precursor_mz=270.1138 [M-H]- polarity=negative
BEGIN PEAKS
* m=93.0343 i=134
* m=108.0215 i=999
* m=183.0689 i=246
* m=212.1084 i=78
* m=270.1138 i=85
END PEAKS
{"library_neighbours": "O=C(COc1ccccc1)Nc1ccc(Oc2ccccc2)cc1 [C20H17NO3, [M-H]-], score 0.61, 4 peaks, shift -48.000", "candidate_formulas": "C8H19ClFN5O2 (-0.2 ppm), C16H17NO3 (+0.9 ppm), C9H22FN3OS2 (+8.3 ppm), C9H22NO6P (+9.6 ppm); 22 CHNOPSFCl formulas within 10 ppm", "formula": "C16H17NO3", "fragments": "212.1084 C14H14NO-; 108.0215 C6H4O2-; 93.0343 C6H5O-", "groups": "amide; benzene ring", "smiles": "CCOc1ccc(OCC(=O)Nc2ccccc2)cc1", "instrument": "Bruker timsTOF Pro 2", "collision_energy": "stepped 20/40/60 eV", "ccs": "171.2"}
